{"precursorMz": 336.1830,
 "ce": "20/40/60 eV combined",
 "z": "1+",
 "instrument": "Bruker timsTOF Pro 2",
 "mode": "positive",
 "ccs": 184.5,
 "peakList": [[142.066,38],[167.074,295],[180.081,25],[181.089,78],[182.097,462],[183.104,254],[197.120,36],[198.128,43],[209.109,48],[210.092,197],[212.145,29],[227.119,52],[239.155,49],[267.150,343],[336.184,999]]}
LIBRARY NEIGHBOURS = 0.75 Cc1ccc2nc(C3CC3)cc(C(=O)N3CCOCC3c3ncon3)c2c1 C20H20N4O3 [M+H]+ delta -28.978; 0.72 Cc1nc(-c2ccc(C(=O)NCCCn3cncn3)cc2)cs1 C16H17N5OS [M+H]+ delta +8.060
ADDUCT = [M+H]+
FORMULA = C19H21N5O
FRAGMENTS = 267.150 C17H19N2O+; 239.155 C16H19N2+; 227.119 C14H15N2O+; 210.092 C14H12NO+; 183.104 C13H13N+; 182.097 C13H12N+; 181.089 C13H11N+; 167.074 C12H9N+
SMILES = Cc1ccc2nc(C3CC3)cc(C(=O)NC(C)Cn3cncn3)c2c1
